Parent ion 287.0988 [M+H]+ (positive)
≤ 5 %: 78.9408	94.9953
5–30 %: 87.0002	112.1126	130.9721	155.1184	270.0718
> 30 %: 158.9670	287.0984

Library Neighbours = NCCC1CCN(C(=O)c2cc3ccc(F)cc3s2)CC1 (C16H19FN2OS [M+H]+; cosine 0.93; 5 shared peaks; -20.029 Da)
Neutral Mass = 286.0907
Formula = C13H19ClN2OS
Fragments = 270.0718 C13H17ClNOS+, 158.9670 C6H4ClOS+, 155.1184 C8H15N2O+
Groups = amide, primary amine, piperidine, thiophene, aryl chloride
Smiles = Cc1csc(C(=O)N2CCCC(CCN)C2)c1Cl
Instrument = Bruker timsTOF Pro 2
Collision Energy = 20/40/60 eV combined
Ccs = 165.6
